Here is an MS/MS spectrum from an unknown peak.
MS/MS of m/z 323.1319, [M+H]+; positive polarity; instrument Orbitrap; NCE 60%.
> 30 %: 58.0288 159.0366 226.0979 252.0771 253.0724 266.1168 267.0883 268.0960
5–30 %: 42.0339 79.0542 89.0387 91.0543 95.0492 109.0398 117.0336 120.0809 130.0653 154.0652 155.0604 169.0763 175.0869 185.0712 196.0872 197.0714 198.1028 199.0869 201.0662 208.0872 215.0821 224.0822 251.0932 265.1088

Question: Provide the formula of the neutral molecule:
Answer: C15H16F2N4O2
Question: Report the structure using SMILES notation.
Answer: CNC(=O)c1ccc(C)c(NC(=O)c2cn(C)nc2C(F)F)c1
